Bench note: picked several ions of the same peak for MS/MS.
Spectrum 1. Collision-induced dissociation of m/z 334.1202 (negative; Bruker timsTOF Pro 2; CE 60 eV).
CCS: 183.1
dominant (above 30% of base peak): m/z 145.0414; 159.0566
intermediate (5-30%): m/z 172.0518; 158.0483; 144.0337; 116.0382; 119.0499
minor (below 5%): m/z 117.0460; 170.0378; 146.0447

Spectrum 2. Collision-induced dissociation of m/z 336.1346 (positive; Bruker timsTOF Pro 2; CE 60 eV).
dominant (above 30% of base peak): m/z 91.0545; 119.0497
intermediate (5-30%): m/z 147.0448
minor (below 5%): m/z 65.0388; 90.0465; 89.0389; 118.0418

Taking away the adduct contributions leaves 335.1275 from 334.1202 as [M-H]-, 335.1273 from 336.1346 as [M+H]+.
{"formula": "C19H17N3O3", "fragments": "from the [M+H]+ precursor, 147.0448 C9H7O2+; 119.0497 C8H7O+; 91.0545 C7H7+", "name": "N-methyl-N-[(4-oxo-3,4-dihydroquinazolin-2-yl)methyl]-1,3-dihydro-2-benzofuran-5-carboxamide", "smiles": "c1ccc2nc(CN(C)C(=O)c3ccc4c(c3)COC4)[nH]c(=O)c2c1"}
